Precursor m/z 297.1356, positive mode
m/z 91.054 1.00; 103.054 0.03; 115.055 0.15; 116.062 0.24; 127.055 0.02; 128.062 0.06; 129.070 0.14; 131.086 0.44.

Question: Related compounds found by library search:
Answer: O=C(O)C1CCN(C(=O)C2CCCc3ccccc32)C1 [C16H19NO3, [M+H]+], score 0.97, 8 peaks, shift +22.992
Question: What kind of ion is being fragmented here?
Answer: [M+H]+
Question: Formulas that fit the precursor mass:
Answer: C16H16N4O2 (+3.4 ppm), C10H18F2N4O4 (-4.3 ppm), C16H24OS2 (+5.0 ppm), C12H22ClFN2O3 (-6.7 ppm); 29 CHNOPSFCl formulas within 10 ppm
Question: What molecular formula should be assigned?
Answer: C16H16N4O2
Question: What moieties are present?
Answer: benzene ring
Question: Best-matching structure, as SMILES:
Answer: Cc1nc(Cc2noc(C3CCCc4ccccc43)n2)no1
Question: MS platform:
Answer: Bruker timsTOF Pro 2
Question: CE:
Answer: 60 eV
Question: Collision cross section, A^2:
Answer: 165.0
